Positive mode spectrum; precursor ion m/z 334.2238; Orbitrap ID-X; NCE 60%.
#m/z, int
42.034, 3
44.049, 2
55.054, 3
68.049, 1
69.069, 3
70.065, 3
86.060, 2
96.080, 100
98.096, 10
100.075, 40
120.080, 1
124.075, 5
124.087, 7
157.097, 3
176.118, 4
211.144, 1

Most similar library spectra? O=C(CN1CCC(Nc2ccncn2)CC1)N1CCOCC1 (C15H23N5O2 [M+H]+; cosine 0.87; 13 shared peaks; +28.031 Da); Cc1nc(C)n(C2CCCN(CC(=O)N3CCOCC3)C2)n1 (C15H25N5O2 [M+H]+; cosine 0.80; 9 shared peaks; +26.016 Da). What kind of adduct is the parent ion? [M+H]+. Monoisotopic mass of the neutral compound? 333.2165. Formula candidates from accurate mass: C17H27N5O2 (+0.1 ppm), C17H35NOS2 (+1.6 ppm), C12H27F4N5O (+4.1 ppm); 7 CHNOPSFCl formulas within 5 ppm. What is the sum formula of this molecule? C17H27N5O2. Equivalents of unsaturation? 7. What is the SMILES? Cc1cc(N(C)C2CCN(CC(=O)N3CCOCC3)CC2)ncn1. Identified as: 2-{4-[methyl(6-methylpyrimidin-4-yl)amino]piperidin-1-yl}-1-(morpholin-4-yl)ethan-1-one.
